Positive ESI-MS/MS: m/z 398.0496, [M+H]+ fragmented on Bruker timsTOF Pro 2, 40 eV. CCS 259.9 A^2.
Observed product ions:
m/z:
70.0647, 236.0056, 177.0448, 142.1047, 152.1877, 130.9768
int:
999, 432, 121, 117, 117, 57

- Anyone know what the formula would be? C19H16BrN3O2
- Canonical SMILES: Cn1c(C(=O)Nc2ccccc2C(N)=O)ccc1-c1ccccc1Br
